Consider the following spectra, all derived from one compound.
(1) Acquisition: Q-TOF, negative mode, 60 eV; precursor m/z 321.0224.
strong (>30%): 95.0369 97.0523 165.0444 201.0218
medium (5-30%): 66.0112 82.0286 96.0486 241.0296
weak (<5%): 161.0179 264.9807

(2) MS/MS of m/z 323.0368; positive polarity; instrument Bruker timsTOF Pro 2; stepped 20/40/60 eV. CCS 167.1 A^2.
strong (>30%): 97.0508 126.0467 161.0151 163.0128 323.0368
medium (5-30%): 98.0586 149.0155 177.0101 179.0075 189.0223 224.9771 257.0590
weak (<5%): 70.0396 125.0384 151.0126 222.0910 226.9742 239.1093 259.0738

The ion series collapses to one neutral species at 322.0297 from 321.0224 as [M-H]-; 322.0295 from 323.0368 as [M+H]+.
Which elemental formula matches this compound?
C13H11ClN4O2S
Fragment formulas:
from the [M+H]+ precursor, 224.9771 C10H6ClO2S+; 161.0151 C10H6Cl+; 126.0467 C10H6+; 125.0384 C10H5+; 97.0508 C3H5N4+
Annotation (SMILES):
Cn1ncnc1NS(=O)(=O)c1ccc(Cl)c2ccccc12
